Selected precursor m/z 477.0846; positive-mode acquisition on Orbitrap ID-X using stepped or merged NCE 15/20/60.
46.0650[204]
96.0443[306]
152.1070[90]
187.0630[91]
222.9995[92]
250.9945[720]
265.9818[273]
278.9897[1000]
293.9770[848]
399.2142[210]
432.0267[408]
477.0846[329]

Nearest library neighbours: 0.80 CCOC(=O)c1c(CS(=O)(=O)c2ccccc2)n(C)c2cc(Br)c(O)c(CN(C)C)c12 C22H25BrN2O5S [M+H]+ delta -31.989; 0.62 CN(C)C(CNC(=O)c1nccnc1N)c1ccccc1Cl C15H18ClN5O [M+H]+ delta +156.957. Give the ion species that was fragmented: [M+H]+. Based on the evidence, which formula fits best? C22H25BrN2O3S. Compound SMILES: CCOC(=O)c1c(CSc2ccccc2)n(C)c2cc(Br)c(O)c(CN(C)C)c12. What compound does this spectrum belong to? Arbidol.
